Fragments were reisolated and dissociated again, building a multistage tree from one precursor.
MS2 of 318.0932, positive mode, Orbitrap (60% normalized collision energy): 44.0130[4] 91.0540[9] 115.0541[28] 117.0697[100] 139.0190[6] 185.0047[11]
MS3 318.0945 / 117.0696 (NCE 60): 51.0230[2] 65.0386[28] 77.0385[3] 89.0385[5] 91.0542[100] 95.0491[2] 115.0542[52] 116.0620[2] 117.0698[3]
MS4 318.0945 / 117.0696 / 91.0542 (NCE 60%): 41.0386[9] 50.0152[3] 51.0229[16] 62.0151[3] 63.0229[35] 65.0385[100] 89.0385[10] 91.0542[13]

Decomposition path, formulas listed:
C17H14F2NO3+, minus C8H5F2NO3 gives C9H9+, minus C2H2 gives C7H7+
Precursor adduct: [M+H]+. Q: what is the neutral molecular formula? C17H13F2NO3. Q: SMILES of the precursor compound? C1c2ccccc2CC1NC(=O)c1ccc2c(c1)OC(F)(F)O2.
